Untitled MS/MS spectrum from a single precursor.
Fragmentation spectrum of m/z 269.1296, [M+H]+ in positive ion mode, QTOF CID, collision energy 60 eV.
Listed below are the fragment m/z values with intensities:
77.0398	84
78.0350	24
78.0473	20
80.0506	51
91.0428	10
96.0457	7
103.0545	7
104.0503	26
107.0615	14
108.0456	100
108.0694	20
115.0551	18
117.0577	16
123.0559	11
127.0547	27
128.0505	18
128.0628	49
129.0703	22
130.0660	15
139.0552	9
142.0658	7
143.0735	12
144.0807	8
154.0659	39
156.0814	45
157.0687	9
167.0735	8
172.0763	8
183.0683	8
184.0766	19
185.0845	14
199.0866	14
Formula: C16H16N2O2
Smiles: O=C(NCc1ccc(Oc2ccccc2)nc1)C1CC1
Name: N-[(6-phenoxypyridin-3-yl)methyl]cyclopropanecarboxamide
